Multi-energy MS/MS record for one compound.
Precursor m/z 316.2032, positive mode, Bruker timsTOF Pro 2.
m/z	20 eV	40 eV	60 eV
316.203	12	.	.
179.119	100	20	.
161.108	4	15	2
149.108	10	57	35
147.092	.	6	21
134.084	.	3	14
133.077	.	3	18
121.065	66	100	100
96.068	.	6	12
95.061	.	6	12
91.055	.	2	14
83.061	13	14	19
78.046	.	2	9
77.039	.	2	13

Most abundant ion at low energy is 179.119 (C10H15N2O+); at high energy it is 121.065 (C8H9O+).
{"adduct": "[M+H]+", "fragments": "179.119 C10H15N2O+, 161.108 C10H13N2+, 149.108 C9H13N2+, 147.092 C9H11N2+, 134.084 C8H10N2+, 133.077 C8H9N2+, 121.065 C8H9O+, 96.068 C5H8N2+", "formula": "C18H25N3O2", "smiles": "COc1ccc(CNC(c2nccn2C)C2CCOCC2)cc1"}
